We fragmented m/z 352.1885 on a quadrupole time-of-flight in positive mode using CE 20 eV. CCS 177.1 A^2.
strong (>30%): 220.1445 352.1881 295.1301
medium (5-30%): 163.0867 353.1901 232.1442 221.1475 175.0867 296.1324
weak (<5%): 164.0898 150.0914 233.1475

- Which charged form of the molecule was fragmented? [M+H]+
- From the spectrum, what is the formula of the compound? C18H21N7O
- Enter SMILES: Cn1ccnc1C1C(CNc2nccc(C#N)n2)CCC(=O)N1C1CC1
